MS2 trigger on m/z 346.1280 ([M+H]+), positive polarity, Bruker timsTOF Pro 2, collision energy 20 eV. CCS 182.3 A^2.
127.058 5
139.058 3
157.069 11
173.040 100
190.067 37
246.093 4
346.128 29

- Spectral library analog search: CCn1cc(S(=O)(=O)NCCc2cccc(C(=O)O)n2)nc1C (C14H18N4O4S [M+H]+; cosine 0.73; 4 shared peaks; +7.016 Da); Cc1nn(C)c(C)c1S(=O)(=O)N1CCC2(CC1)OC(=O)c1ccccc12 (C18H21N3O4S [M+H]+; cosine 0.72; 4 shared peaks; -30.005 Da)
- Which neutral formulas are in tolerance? C19H20FNO2S (+2.4 ppm), C8H21Cl2N9O2 (+3.5 ppm), C12H17F2N7OS (+6.9 ppm), C14H18F3N5S (-8.0 ppm), C19H17F2NO3 (+8.9 ppm); 66 CHNOPSFCl formulas within 10 ppm
- Based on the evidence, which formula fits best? C19H20FNO2S
- Deduced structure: c1cccc2c(C(=O)NC3CCOC4(CCSC4)C3)ccc(F)c12
- What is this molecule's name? 4-fluoro-N-{6-oxa-2-thiaspiro[4.5]decan-9-yl}naphthalene-1-carboxamide
